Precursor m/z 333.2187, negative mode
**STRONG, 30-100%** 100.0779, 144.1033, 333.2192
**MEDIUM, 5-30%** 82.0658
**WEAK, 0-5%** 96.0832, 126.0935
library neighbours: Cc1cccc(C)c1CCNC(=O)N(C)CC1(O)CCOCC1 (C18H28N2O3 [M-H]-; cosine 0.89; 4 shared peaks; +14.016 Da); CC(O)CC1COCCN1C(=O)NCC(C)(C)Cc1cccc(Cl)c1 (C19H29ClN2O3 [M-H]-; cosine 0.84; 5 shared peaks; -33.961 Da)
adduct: [M-H]-
neutral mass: 334.2256
formula: C19H30N2O3
name: N-(2,2-dimethyl-3-phenylpropyl)-3-(2-hydroxypropyl)morpholine-4-carboxamide
smiles: CC(O)CC1COCCN1C(=O)NCC(C)(C)Cc1ccccc1
instrument: Bruker timsTOF Pro 2
collision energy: 20 eV
ccs: 184.4
